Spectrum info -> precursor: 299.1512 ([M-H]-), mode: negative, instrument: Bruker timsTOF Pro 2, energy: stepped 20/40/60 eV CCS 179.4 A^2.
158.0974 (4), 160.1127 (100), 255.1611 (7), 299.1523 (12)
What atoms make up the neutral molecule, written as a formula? C16H20N4O2
How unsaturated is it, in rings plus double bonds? 9
What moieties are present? carboxylic acid; aniline nitrogen; benzene ring
Structure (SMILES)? CC1CCCN(Cc2cn(CC(=O)O)nn2)c2ccccc21
